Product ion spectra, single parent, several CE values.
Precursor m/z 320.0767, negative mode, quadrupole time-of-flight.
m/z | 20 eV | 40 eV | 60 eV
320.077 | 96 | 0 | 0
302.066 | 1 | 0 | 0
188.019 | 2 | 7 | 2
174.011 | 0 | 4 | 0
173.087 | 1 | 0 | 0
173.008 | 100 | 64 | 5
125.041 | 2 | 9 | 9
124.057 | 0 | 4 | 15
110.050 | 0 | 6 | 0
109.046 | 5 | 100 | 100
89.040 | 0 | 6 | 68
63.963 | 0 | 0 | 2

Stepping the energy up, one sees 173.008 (C7H6FO2S-) lose its lead to 109.046 (C7H6F-).
Which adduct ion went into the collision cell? [M-H]-. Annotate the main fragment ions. 173.008 C7H6FO2S-, 109.046 C7H6F-, 89.040 C7H5-. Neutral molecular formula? C16H16FNO3S. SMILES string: Cc1cc(F)cc(S(=O)(=O)NC2c3ccccc3CC2O)c1.
